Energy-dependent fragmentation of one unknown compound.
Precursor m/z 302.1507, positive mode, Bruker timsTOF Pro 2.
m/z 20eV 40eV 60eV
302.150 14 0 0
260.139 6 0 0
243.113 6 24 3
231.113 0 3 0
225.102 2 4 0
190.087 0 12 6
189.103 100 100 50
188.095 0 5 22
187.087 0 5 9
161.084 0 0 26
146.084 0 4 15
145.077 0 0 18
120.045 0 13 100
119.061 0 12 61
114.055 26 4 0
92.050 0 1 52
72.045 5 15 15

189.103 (C11H13N2O+) is most intense at low collision energy but is overtaken by 120.045 (C7H6NO+) at high collision energy.
By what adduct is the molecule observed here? [M+H]+. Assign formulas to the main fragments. 243.113 C14H15N2O2+, 190.087 C11H12NO2+, 189.103 C11H13N2O+, 188.095 C11H12N2O+, 146.084 C9H10N2+, 145.077 C9H9N2+, 120.045 C7H6NO+, 114.055 C5H8NO2+. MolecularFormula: C16H19N3O3. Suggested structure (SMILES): CC(=O)NCCC(=O)Nc1ccc(-c2nc(C)c(C)o2)cc1.
